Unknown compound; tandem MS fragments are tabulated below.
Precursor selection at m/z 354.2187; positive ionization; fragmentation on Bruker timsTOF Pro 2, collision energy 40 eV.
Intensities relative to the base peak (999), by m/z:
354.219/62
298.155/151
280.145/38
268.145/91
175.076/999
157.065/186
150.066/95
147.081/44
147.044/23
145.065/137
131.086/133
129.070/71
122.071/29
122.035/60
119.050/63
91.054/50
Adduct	[M+H]+
Precursor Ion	C21H28N3O2+
Neutral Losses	C4H8 (butene) to 298.155
Formula	C21H27N3O2
Rdbe	10
Smiles	CC(C)Cn1ncc(NC(=O)c2cccc(C3CCOC3)c2)c1C1CC1
Name	N-[5-cyclopropyl-1-(2-methylpropyl)-1H-pyrazol-4-yl]-3-(oxolan-3-yl)benzamide
